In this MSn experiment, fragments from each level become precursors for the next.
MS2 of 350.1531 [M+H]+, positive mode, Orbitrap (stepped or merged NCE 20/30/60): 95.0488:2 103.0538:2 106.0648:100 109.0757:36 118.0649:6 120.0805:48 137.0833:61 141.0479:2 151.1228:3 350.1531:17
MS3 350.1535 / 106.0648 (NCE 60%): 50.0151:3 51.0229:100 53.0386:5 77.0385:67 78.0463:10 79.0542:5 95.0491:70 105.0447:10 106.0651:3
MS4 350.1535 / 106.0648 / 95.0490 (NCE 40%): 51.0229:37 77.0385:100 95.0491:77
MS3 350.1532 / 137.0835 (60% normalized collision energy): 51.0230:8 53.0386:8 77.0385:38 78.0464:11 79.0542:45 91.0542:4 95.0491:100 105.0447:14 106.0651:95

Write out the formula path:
C17H24N3O3S+, minus C10H16N2O3S gives C7H8N+
C17H24N3O3S+, minus C9H13N2O2S gives C8H11NO+
Candidate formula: C17H23N3O3S
Structural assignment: Cn1cc(S(=O)(=O)N(CCO)c2ccccc2)c(C2CCCC2)n1
